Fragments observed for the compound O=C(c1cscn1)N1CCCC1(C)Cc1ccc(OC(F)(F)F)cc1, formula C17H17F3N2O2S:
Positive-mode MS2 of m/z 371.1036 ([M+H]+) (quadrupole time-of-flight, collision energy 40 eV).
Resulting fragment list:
# high
111.9857	175.0372
# mid
141.0123	189.0530	201.0529
# low
83.9912	109.0455	129.0122
